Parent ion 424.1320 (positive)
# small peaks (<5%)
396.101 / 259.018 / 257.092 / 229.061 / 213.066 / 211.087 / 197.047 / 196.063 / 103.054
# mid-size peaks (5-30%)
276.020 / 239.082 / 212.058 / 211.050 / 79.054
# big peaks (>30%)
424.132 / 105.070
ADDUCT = [M+H]+
FORMULA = C22H21N3O4S
FRAGMENTS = 276.020 C12H8N2O4S+; 239.082 C14H11N2O2+; 213.066 C12H9N2O2+; 212.058 C12H8N2O2+; 211.087 C13H11N2O+; 211.050 C12H7N2O2+; 105.070 C8H9+; 79.054 C6H7+
SMILES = CCN1C(=O)c2cc(S(=O)(=O)NCc3cccc(C)c3)ccc2Oc2cccnc21
INSTRUMENT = Orbitrap ID-X
COLLISION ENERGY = merged NCE 20/45/60
